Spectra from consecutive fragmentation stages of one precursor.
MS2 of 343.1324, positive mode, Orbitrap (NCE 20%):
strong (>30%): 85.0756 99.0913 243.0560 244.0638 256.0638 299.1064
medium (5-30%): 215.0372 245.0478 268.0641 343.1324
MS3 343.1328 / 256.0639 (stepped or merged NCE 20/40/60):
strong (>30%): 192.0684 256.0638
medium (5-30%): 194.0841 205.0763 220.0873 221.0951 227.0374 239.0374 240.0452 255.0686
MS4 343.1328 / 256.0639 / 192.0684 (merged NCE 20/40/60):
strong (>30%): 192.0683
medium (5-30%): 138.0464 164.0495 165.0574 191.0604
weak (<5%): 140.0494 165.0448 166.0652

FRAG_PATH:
C18H20ClN4O+, minus C4H9NO gives C14H11ClN3+, minus CH3ClN gives C13H8N2+
Question: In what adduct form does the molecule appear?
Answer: [M+H]+
Question: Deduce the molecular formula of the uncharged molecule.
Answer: C18H19ClN4O
Question: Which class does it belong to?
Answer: Organoheterocyclic compounds > Benzodiazepines > Dibenzodiazepines
Question: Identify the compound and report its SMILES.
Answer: C[N+]1([O-])CCN(C2=Nc3cc(Cl)ccc3Nc3ccccc32)CC1
Question: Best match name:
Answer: Clozapine N-oxide
